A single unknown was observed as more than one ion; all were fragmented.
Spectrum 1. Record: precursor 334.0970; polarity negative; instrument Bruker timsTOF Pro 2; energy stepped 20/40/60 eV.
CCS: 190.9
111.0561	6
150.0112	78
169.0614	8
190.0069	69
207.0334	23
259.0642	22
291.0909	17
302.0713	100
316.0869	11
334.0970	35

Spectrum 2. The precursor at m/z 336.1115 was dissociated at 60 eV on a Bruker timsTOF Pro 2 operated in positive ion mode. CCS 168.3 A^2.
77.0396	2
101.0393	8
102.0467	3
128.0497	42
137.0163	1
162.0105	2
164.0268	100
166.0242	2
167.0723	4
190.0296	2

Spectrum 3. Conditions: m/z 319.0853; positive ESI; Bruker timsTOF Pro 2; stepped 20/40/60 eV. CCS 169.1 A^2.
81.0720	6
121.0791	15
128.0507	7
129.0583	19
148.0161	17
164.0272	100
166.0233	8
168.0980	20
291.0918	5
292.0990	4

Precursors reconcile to 335.1043 from 334.0970 as [M-H]-, 335.1042 from 336.1115 as [M+H]+, 335.1046 from 319.0853 as [M+H-NH3]+.
{"formula": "C16H18ClN3O3", "fragments": "from the [M-H]- precursor, 302.0713 C15H13ClN3O2-, 259.0642 C14H12ClN2O-, 207.0334 C10H8ClN2O-, 190.0069 C10H5ClNO-, 150.0112 C8H5ClN-", "name": "(2S,4S)-1-[2-(6-chloro-1H-indol-1-yl)acetyl]-4-methoxypyrrolidine-2-carboxamide", "smiles": "COC1CC(C(N)=O)N(C(=O)Cn2ccc3ccc(Cl)cc32)C1"}
